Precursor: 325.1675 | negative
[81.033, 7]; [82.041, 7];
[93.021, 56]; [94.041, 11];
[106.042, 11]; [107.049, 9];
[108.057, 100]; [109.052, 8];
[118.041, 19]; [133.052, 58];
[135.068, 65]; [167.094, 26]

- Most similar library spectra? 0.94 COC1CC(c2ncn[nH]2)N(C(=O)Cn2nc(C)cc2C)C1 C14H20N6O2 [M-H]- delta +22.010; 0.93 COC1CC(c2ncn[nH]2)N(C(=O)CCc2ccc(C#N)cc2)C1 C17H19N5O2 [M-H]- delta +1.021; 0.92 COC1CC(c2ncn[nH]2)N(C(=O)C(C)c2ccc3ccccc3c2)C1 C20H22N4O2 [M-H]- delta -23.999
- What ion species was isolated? [M-H]-
- Possible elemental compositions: C18H22N4O2 (+1.5 ppm), C18H30OS2 (+3.0 ppm), C10H26N6O4S (+3.5 ppm), C11H27N4O5P (+8.8 ppm); 34 CHNOPSFCl formulas within 10 ppm
- Which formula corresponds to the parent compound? C18H22N4O2
- Note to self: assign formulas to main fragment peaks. 135.068 C6H7N4-; 133.052 C6H5N4-; 108.057 C5H6N3-
- Rings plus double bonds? 10
- Top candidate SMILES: c1cccc(C=CCCC(=O)N2CC(OC)CC2c2ncn[nH]2)c1
- Instrument: Bruker timsTOF Pro 2
- Collision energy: 60 eV
- Collision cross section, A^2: 182.9
